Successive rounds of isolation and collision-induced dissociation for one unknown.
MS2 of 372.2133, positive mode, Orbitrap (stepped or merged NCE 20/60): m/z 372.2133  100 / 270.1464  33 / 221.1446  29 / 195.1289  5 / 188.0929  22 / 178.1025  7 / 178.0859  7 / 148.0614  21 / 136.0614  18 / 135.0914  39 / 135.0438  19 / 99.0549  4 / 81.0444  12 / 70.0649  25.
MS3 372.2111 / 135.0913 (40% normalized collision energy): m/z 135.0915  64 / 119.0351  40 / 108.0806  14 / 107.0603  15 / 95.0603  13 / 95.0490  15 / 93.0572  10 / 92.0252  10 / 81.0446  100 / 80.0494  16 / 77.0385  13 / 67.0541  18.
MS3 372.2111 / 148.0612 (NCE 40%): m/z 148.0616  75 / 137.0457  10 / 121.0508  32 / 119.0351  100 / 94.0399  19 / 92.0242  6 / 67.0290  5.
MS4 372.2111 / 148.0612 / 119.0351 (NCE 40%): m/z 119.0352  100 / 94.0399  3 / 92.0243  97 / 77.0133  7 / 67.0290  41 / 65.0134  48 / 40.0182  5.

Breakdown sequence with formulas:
C18H26N7O2+, minus C10H15N5O2 gives C8H11N2+
C18H26N7O2+, minus C12H20N2O2 gives C6H6N5+, minus CH3N gives C5H3N4+
Question: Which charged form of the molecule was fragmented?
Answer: [M+H]+
Question: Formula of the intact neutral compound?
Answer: C18H25N7O2
Question: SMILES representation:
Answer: CC(CO)(CO)Cn1cnc2c(N3CCCC(c4ccn[nH]4)C3)ncnc21
